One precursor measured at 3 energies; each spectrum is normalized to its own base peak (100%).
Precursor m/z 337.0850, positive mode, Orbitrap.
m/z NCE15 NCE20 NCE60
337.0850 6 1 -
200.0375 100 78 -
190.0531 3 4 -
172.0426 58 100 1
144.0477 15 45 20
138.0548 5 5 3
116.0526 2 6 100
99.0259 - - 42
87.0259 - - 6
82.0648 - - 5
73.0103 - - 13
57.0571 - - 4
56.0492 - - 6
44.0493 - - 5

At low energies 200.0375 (C8H10NO3S+) dominates the spectrum; 116.0526 (C5H10NS+) does so at high energies.
adduct: [M+H]+
formula: C15H16N2O5S
smiles: c1cc(NC(=O)CN2C(=O)C(C)SC(C)C2=O)cc2c1OCO2
